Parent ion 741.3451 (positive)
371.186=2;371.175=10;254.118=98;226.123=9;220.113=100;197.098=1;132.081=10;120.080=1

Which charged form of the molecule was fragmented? [2M+H]+
Anyone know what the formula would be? C24H22N2O2
Parent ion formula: C48H45N4O4+
Output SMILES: O=C(COc1ccccc1)NCC(c1ccccc1)c1c[nH]c2ccccc12
Which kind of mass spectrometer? Bruker timsTOF Pro 2
CE: 40 eV
CCS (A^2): 276.9
